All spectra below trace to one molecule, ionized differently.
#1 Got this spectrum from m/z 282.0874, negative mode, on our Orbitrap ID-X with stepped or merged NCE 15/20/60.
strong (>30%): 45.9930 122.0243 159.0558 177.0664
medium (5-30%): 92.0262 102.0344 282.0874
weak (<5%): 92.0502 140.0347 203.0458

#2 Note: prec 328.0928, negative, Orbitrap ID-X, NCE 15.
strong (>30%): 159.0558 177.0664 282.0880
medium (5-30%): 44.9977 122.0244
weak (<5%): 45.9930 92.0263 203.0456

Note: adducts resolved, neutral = 283.0947 from 282.0874 as [M-H]-; 283.0946 from 328.0928 as [M+HCOO]-.
Question: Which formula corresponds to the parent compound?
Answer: C15H13N3O3
Question: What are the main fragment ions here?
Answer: from the [M-H]- precursor, 177.0664 C9H9N2O2-; 159.0558 C9H7N2O-; 122.0243 C6H4NO2-; 102.0344 C7H4N-; 45.9930 NO2-
Question: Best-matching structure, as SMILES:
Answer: CN1C(=O)c2ccccc2NC1c1ccc([N+](=O)[O-])cc1
